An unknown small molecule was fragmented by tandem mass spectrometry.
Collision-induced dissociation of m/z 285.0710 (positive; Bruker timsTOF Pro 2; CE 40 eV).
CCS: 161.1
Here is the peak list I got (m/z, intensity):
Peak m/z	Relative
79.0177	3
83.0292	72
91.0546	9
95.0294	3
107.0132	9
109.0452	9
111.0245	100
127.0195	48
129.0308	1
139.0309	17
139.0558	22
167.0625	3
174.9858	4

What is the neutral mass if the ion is [M+H]+? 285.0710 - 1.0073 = 284.0637 Da.
Considering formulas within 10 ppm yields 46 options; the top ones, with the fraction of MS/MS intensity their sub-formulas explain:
C12H11ClF2N4 -1.1 ppm, 100%
C10H7F3N6O +1.3 ppm, 99%
C12H13FN2O3S +2.2 ppm, 100%
C7H8F4N6O2 -2.7 ppm, 99%
C13H14FO4P +8.3 ppm, 99%
Coverage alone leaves C12H13FN2O3S and C12H11ClF2N4 tied. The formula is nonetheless C12H13FN2O3S (+2.2 ppm, RDBE 7).
Fragment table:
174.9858 C6H4FO3S+, loss of C6H10N2
139.0558 C8H8FO+, loss of C4H6N2O2S
111.0245 C6H4FO+, loss of C6H10N2O2S
109.0452 C7H6F+, loss of C5H8N2O3S; fluorobenzyl
95.0294 C6H4F+, loss of C6H10N2O3S
91.0546 C7H7+, loss of C5H7FN2O3S
83.0292 C5H4F+, loss of C7H10N2O3S
These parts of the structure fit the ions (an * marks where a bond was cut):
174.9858 *Oc1cc(S(*)(=O)=O)ccc1F
139.0558 *c1ccc(F)c(OCC)c1
111.0245 *Oc1cc(*)ccc1F
95.0294 *c1ccc(F)c(*)c1
Everything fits CCOc1cc(S(=O)(=O)n2ccc(C)n2)ccc1F, a C12H13FN2O3S molecule.
